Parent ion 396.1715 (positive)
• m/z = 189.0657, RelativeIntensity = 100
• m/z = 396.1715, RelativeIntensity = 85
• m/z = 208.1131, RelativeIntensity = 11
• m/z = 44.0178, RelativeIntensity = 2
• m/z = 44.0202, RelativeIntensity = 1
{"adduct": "[M+H]+", "candidate_formulas": "C22H22FN3O3 (-0.7 ppm), C19H23F2N3O4 (-3.6 ppm), C17H25N5O4S (+3.8 ppm), C14H29N5O4S2 (-4.7 ppm); 49 CHNOPSFCl formulas within 5 ppm", "formula": "C22H22FN3O3", "fragments": "208.1131 C12H15FNO+; 189.0657 C10H9N2O2+", "class": "Carbonyl compounds", "smiles": "O=C(c1ccc(F)cc1)C1CCN(CCn2c(=O)[nH]c3ccccc3c2=O)CC1", "name": "Ketanserin", "instrument": "Orbitrap ID-X", "collision_energy": "NCE 20"}
